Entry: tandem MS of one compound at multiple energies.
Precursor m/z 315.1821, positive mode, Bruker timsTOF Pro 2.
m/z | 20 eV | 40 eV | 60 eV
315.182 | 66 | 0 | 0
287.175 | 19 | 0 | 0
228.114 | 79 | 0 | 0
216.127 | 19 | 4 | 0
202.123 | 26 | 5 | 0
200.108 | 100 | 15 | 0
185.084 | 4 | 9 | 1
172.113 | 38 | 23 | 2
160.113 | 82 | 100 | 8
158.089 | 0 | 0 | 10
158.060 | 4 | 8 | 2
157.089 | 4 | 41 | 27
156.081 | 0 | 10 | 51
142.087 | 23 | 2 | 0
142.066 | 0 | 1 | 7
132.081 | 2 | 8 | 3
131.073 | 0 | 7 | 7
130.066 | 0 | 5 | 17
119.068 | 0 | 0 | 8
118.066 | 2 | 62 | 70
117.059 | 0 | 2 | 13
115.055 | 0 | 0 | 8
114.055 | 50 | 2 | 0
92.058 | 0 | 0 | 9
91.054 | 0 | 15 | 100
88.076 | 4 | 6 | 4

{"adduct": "[M+H]+", "fragments": "228.114 C13H14N3O+; 114.055 C5H8NO2+; 91.054 C7H7+", "formula": "C17H22N4O2", "smiles": "Cc1ccc(-n2nnc(C(=O)N3CCOCC3)c2C(C)C)cc1"}
